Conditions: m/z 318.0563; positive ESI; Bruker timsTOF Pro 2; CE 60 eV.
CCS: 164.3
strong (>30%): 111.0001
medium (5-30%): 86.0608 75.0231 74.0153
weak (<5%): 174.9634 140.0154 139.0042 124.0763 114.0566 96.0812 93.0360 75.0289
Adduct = [M+H]+
Neutral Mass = 317.0489
Precursor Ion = C13H17ClNO4S+
Fragments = 114.0566 C5H8NO2+, 111.0001 C6H4Cl+, 86.0608 C4H8NO+, 75.0231 C6H3+, 74.0153 C6H2+
Formula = C13H16ClNO4S
Rdbe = 6
Groups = carboxylic acid, sulfonamide, benzene ring, pyrrolidine, aryl chloride
Smiles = CCC1C(C(=O)O)CCN1S(=O)(=O)c1cccc(Cl)c1
